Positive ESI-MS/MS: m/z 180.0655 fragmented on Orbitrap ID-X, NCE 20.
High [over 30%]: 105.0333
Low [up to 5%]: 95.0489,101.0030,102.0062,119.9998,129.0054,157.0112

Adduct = [M+H]+
Candidate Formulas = C9H9NO3 (-0.1 ppm), C7H11F2NS (+1.1 ppm), C4H10ClN5O (+4.7 ppm)
Formula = C9H9NO3
Fragments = 105.0333 C7H5O+
Diagnostic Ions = 105.0333 = benzoyl
Rdbe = 6
Np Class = Amino acids and Peptides > Small peptides > Aminoacids
Groups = carboxylic acid, amide, benzene ring
Smiles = O=C(O)CNC(=O)c1ccccc1
Name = Hippuric acid
Reported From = Homo sapiens
